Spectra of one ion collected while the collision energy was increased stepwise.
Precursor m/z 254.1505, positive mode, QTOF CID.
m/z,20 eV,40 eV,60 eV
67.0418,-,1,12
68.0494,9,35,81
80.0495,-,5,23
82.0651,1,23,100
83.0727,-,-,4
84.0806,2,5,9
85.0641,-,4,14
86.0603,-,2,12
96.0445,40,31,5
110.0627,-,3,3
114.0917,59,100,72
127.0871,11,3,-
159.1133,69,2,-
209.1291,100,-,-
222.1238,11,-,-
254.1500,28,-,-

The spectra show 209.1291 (C11H17N2O2+) as the strongest signal at low energy, with 82.0651 (C5H8N+) taking its place at high energy.
{"adduct": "[M+H]+", "fragments": "222.1238 C11H16N3O2+, 209.1291 C11H17N2O2+, 159.1133 C7H15N2O2+, 127.0871 C6H11N2O+, 114.0917 C6H12NO+, 96.0445 C5H6NO+, 86.0603 C4H8NO+, 85.0641 C5H9O+", "formula": "C12H19N3O3", "smiles": "C(N)(=O)C1(COC)CCCN1Cc1conc1C"}
